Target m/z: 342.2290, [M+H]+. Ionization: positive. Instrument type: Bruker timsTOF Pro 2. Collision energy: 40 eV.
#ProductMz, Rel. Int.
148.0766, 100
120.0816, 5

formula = C19H27N5O
fragments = 148.0766 C9H10NO+; 120.0816 C8H10N+
groups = amide, aniline nitrogen, benzene ring, piperidine
smiles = CC(C)n1cnnc1C1CCCN(C(=O)c2ccc(N(C)C)cc2)C1
name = N,N-dimethyl-4-{3-[4-(propan-2-yl)-4H-1,2,4-triazol-3-yl]piperidine-1-carbonyl}aniline
